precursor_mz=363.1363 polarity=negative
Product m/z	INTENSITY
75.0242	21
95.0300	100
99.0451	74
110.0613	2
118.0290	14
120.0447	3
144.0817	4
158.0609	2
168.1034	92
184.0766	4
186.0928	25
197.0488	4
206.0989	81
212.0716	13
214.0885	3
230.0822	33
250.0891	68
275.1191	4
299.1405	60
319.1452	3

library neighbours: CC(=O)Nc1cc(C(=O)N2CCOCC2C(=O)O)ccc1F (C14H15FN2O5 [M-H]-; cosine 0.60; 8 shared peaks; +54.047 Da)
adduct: [M-H]-
neutral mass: 364.1435
candidate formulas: C18H21FN2O5 (+0.3 ppm), C26H20O2 (-7.6 ppm), C10H24Cl2F2N8 (-9.1 ppm), C11H21ClF4N6O (+9.4 ppm), C19H20N6S (-9.4 ppm); 93 CHNOPSFCl formulas within 10 ppm
formula: C18H21FN2O5
groups: carboxylic acid; amide; benzene ring; piperidine; morpholine; aryl fluoride
smiles: O=C(O)c1ccc(C(=O)N2CCCC(C(=O)N3CCOCC3)C2)c(F)c1
instrument: Bruker timsTOF Pro 2
collision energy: 40 eV
ccs: 184.6
